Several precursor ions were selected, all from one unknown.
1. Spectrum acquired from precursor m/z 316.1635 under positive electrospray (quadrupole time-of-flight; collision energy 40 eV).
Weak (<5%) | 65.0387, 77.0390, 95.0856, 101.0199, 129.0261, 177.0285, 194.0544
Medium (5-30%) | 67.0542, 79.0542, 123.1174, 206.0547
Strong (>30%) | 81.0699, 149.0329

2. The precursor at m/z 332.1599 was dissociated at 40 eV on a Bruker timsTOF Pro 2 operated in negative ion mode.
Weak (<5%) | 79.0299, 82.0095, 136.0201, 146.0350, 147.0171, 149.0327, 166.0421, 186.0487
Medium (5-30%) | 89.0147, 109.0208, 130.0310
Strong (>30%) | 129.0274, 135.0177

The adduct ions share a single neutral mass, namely 333.1668 from 316.1635 as [M+H-H2O]+, 333.1672 from 332.1599 as [M-H]-.
Formula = C15H22F3N3O2
Fragments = from the [M-H]- precursor, 149.0327 C5H4F3N2-; 135.0177 C4H2F3N2-; 129.0274 C5H3F2N2-; 109.0208 C5H2FN2-; 89.0147 C5HN2-
Smiles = CC(O)(CNC(=O)Cn1ccc(C(F)(F)F)n1)C1CCCCC1
